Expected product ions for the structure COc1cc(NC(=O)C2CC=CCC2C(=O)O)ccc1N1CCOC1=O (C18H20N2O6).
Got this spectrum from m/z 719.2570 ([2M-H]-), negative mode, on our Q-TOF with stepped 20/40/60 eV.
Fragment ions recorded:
strong (>30%): 359.1265
medium (5-30%): 151.0406 207.0782 315.1353
weak (<5%): 107.0513 341.1127
CCS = 257.7
